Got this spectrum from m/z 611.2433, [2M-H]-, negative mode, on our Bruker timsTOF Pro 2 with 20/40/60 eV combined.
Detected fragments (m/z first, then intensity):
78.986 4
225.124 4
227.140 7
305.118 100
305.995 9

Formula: C12H22N2O5S
Fragments: 227.140 C11H19N2O3-, 225.124 C11H17N2O3-, 78.986 CH3O2S-
Groups: carboxylic acid, amide, sulfonamide, piperidine
Smiles: CC(C)(CNC(=O)C1CCCCN1S(C)(=O)=O)C(=O)O
Name: 3-[(1-methanesulfonylpiperidin-2-yl)formamido]-2,2-dimethylpropanoic acid
